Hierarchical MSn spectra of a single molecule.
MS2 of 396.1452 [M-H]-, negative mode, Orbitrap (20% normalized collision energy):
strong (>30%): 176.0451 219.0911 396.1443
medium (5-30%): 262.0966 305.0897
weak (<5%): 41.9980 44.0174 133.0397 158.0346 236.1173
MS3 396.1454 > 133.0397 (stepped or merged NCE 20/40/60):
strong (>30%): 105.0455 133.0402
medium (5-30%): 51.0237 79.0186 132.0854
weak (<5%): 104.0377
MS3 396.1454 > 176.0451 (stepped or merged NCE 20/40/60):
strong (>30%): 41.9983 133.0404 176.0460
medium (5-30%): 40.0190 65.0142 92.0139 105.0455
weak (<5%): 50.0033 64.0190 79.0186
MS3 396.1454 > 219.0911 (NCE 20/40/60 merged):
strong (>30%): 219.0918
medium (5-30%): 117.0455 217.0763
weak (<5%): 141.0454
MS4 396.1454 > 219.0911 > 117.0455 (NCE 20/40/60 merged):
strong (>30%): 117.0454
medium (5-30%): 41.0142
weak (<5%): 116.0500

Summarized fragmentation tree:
C23H18N5O2- -(C8H7N3O2)-> C15H11N2- -(C8H6)-> C7H5N2-
Question: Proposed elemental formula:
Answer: C23H19N5O2
Question: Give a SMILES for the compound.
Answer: C(=O)(NC(Cc1ccccc1)c1nc2ccccc2[nH]1)c1cc(-c2ccco2)[nH]n1
